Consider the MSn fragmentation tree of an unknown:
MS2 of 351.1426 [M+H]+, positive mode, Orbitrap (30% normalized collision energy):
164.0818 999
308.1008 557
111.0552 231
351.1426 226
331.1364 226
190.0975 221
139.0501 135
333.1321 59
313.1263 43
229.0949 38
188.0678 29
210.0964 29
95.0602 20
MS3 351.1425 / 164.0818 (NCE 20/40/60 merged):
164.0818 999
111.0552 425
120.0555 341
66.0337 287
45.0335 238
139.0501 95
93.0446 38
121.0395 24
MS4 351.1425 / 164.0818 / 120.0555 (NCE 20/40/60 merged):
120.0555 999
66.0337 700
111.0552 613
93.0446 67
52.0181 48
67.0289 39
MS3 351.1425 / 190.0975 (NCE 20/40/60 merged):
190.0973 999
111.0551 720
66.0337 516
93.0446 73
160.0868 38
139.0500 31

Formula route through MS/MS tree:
C17H18F3N4O+, minus C9H8F3N gives C8H10N3O+, minus C2H4O gives C6H6N3+
C17H18F3N4O+, minus C7H6F3N gives C10H12N3O+
{"formula": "C17H17F3N4O", "smiles": "Cc1cncc(C(=O)N2CCN(c3cccc(C(F)(F)F)c3)CC2)n1"}
